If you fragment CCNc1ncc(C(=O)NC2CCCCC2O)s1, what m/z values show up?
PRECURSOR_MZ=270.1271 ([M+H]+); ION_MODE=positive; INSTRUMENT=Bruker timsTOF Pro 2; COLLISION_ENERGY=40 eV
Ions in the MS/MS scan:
strong (>30%): 101.017 [C3H5N2S+] 129.048 [C5H9N2S+]
medium (5-30%): 74.006 100.009 [C3H4N2S+] 144.023 [C4H6N3OS+] 155.027 [C6H7N2OS+] 172.054 [C6H10N3OS+] 252.117 [C12H18N3OS+]
weak (<5%): 81.071 [C6H9+] 88.022 126.996 [C4H3N2OS+] 127.032 [C5H7N2S+] 157.044 [C6H9N2OS+] 270.128 [C12H20N3O2S+]
